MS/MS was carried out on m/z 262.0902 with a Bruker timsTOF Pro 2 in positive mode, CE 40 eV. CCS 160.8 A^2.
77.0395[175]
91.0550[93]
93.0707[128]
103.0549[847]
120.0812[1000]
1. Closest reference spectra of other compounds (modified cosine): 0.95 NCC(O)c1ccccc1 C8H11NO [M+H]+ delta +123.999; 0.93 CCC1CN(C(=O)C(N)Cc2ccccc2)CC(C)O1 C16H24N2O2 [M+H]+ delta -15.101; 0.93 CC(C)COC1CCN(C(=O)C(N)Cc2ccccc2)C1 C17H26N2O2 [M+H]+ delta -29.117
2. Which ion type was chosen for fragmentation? [M+H]+
3. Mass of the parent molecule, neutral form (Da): 261.0823
4. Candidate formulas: C9H18F3NS2 (-1.4 ppm), C14H15NO2S (+2.2 ppm), C11H13F2NO4 (+6.4 ppm), C6H11F4N5O2 (-7.5 ppm); 20 CHNOPSFCl formulas within 10 ppm
5. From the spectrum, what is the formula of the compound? C14H15NO2S
6. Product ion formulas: 120.0812 C8H10N+; 103.0549 C8H7+; 77.0395 C6H5+
7. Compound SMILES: NCC(c1ccccc1)S(=O)(=O)c1ccccc1
